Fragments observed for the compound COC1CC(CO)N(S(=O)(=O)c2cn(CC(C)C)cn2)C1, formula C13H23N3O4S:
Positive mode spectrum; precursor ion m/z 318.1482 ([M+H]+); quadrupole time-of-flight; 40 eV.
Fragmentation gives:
1) 205.065 [19]
2) 187.054 [100]
3) 171.060 [37]
4) 155.065 [12]
5) 130.992 [28]
6) 114.997 [10]
7) 113.085 [16]
8) 100.076 [13]
9) 98.060 [18]
10) 84.081 [9]
11) 82.066 [24]
12) 80.050 [26]
Collision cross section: 171.9
